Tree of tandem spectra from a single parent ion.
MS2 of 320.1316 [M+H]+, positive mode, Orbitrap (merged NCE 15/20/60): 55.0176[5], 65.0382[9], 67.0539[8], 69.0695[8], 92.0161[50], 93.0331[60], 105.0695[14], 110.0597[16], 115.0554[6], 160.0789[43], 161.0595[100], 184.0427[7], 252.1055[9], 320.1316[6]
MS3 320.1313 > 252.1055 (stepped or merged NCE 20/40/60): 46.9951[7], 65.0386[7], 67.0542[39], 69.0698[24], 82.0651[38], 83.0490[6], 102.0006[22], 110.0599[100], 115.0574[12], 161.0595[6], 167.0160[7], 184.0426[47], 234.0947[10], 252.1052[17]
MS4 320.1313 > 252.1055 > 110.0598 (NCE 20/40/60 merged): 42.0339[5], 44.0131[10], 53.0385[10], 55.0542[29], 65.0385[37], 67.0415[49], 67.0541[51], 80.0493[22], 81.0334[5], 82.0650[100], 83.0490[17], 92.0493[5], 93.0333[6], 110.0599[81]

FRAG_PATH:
C17H22NO3S+ -(C4H4O)-> C13H18NO2S+ -(C7H10OS)-> C6H8NO+
1. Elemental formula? C17H21NO3S
2. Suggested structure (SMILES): O=C(CSC1CCCC1)NCC(c1ccco1)c1ccco1
